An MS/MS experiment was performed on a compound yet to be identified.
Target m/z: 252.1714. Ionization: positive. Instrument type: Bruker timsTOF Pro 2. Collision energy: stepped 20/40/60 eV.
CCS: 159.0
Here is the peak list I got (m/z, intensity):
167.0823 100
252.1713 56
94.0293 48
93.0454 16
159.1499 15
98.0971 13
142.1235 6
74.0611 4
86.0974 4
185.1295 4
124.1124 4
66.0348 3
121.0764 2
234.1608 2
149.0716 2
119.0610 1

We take [M+H]+, so the intact neutral weighs 252.1714 - 1.0073 = 251.1641 Da.
At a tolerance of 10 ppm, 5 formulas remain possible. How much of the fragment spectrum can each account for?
C10H22FN3O3 -1.6 ppm, 21%
C13H21N3O2 +3.0 ppm, 100%
C8H22ClN7 +6.4 ppm, 75%
Unlike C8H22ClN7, C13H21N3O2 can explain m/z 159.1499, namely as C8H19N2O+.
Record: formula C13H21N3O2; mass accuracy +3.0 ppm; RDBE 5; chosen by fragment support.
Formulas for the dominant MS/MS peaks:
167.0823 C8H11N2O2+, loss of piperidine (C5H11N)
159.1499 C8H19N2O+, loss of C5H3NO
142.1235 C8H16NO+, loss of C5H6N2O
98.0971 C6H12N+, loss of C7H10N2O2
94.0293 C5H4NO+, loss of C8H18N2O
93.0454 C5H5N2+, loss of C8H17NO2
74.0611 C3H8NO+, loss of C10H14N2O
Which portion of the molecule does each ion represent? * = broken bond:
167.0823 *CC(CO)NC(=O)c1ccc[nH]1
159.1499 *NC(CO)CN1CCCCC1
142.1235 *C(CO)CN1CCCCC1
98.0971 *CN1CCCCC1
Answer: C13H21N3O2, C1CCCCN1CC(CO)NC(=O)c1ccc[nH]1
